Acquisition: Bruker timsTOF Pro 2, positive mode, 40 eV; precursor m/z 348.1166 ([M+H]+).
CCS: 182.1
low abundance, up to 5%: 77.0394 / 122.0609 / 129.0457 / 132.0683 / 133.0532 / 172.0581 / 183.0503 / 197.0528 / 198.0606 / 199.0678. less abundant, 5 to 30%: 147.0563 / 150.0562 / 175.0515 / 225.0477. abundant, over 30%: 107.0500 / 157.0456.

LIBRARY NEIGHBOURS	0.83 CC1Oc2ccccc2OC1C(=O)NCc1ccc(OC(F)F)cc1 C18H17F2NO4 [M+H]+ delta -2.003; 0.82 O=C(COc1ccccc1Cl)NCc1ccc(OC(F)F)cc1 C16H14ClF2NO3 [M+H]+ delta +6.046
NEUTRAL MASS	347.1081
CANDIDATE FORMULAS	C10H15F2N9OS (+1.4 ppm), C17H18FN3O2S (-3.0 ppm), C17H15F2N3O3 (+3.4 ppm), C14H19ClF5NO (+5.2 ppm), C21H18NO2P (+5.2 ppm); 81 CHNOPSFCl formulas within 10 ppm
FORMULA	C17H15F2N3O3
PRECURSOR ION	C17H16F2N3O3+
FRAGMENTS	225.0477 C10H7F2N2O2+; 157.0456 C8H7F2O+
SMILES	o1nc(-c2nc(Cc3ccc(OC(F)F)cc3)no2)c2c1CCCC2
NAME	3-(3-{[4-(difluoromethoxy)phenyl]methyl}-1,2,4-oxadiazol-5-yl)-4,5,6,7-tetrahydro-1,2-benzoxazole
